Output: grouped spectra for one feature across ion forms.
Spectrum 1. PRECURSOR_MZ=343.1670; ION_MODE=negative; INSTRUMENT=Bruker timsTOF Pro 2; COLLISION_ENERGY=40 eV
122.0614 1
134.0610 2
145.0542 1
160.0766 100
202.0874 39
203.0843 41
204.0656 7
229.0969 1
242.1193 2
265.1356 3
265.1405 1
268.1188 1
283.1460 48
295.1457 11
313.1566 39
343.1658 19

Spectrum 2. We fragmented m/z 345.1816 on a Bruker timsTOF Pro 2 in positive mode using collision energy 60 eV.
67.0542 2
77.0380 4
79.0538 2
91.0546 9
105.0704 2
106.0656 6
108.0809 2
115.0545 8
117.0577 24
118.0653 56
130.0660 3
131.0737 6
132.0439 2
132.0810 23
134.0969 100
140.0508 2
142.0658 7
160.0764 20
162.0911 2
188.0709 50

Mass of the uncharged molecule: 344.1743 from 343.1670 as [M-H]-; 344.1743 from 345.1816 as [M+H]+.
1. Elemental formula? C19H24N2O4
2. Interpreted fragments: from the [M-H]- precursor, 313.1566 C18H21N2O3-, 283.1460 C17H19N2O2-, 203.0843 C11H11N2O2-, 202.0874 C12H12NO2-, 160.0766 C10H10NO-
3. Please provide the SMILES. CN1C(=O)CCc2cc(C(=O)NC3CCOC34CCOCC4)ccc21
4. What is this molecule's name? N-{1,8-dioxaspiro[4.5]decan-4-yl}-1-methyl-2-oxo-1,2,3,4-tetrahydroquinoline-6-carboxamide
